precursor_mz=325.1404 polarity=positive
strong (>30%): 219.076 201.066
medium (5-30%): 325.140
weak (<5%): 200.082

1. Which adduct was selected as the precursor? [M+H]+
2. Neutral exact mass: 324.1335
3. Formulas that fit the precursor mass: C12H21FN2O7 (-0.5 ppm), C16H16N6O2 (-1.1 ppm), C21H18F2O (+1.7 ppm), C13H25O7P (-2.1 ppm), C13H22F2N2O3S (+3.7 ppm); 24 CHNOPSFCl formulas within 5 ppm
4. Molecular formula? C16H16N6O2
5. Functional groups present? amide; methoxy; benzene ring; pyrazole
6. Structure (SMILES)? COc1ccccc1-c1cc(C(=O)N2CC(n3nccn3)C2)[nH]n1
7. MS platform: Orbitrap ID-X
8. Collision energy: NCE 30%
